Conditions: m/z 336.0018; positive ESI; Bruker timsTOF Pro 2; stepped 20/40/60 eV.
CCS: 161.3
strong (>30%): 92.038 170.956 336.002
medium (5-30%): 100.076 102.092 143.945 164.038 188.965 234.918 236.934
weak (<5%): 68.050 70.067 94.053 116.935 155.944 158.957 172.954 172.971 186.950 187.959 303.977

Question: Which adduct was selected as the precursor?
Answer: [M+H]+
Question: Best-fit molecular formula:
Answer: C10H14BrN3O3S
Question: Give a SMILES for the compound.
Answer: COC1CCN(S(=O)(=O)c2cc(Br)cnc2N)C1
